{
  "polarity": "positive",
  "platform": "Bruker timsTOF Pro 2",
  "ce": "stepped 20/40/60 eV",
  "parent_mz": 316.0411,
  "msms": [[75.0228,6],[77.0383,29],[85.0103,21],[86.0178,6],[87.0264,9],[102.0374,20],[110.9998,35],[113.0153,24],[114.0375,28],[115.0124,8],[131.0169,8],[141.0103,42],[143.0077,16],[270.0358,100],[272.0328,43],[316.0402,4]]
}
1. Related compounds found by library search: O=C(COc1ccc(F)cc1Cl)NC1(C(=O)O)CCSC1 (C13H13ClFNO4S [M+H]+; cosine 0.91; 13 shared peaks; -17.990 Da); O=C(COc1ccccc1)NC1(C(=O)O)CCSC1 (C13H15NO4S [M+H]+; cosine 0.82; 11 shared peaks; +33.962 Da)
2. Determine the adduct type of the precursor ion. [M+H]+
3. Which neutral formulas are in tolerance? C13H14ClNO4S (+2.0 ppm), C13H8F3NO5 (-5.2 ppm), C12H11FNO6P (+9.6 ppm); 76 CHNOPSFCl formulas within 10 ppm
4. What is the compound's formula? C13H14ClNO4S
5. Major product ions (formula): 270.0358 C12H13ClNO2S+, 141.0103 C7H6ClO+, 114.0375 C5H8NS+, 110.9998 C6H4Cl+, 77.0383 C6H5+
6. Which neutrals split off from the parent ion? CH2O2 (formic acid (or H2O + CO)) to 270.0358
7. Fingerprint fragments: 77.0383 = phenyl
8. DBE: 7
9. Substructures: carboxylic acid, amide, thioether, benzene ring, aryl chloride
10. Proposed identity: 3-[2-(2-chlorophenoxy)acetamido]thiolane-3-carboxylic acid
11. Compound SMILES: O=C(COc1ccccc1Cl)NC1(C(=O)O)CCSC1
